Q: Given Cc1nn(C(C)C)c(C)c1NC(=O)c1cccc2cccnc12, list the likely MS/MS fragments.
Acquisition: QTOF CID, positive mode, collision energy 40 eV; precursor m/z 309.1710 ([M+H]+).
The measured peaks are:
[249.1141   18; 206.0841   2; 156.0453   100; 128.0500   18]
Ion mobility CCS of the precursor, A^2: 179.1
